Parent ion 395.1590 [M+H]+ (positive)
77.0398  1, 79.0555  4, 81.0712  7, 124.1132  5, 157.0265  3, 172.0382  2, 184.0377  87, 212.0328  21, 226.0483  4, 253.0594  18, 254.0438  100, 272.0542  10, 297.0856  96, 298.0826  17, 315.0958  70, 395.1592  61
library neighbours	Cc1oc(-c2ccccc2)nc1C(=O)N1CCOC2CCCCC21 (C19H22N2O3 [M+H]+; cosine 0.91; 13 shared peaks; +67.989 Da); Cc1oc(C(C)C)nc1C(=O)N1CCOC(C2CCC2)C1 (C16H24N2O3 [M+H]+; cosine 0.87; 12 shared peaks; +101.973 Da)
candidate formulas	C20H21F3N2O3 (+3.3 ppm), C18H23F5N2S (+3.8 ppm), C11H27FN4O8S (-4.2 ppm), C13H27N6O4PS (-8.8 ppm); 137 CHNOPSFCl formulas within 10 ppm
formula	C20H21F3N2O3
fragments	315.0958 C14H14F3N2O3+; 297.0856 C14H12F3N2O2+; 254.0438 C12H7F3NO2+; 212.0328 C10H5F3NO+; 184.0377 C9H5F3N+
groups	amide; benzene ring; morpholine; trifluoromethyl
smiles	Cc1oc(-c2cccc(C(F)(F)F)c2)nc1C(=O)N1CCOC2(CCCC2)C1
instrument	Bruker timsTOF Pro 2
collision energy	stepped 20/40/60 eV
ccs	195.4
